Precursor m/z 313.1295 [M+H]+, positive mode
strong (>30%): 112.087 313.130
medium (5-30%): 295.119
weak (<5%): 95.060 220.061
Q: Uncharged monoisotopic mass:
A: 312.1222
Q: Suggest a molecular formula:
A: C16H16N4O3
Q: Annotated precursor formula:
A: C16H17N4O3+
Q: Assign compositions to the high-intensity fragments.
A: 295.119 C16H15N4O2+; 112.087 C5H10N3+; 95.060 C5H7N2+
Q: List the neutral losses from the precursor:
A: H2O (water) to 295.119
Q: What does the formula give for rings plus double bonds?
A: 11
Q: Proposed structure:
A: COc1ccc2c(=O)c(C(=O)NCCc3cnc[nH]3)c[nH]c2c1
Q: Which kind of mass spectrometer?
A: Orbitrap ID-X
Q: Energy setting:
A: NCE 20
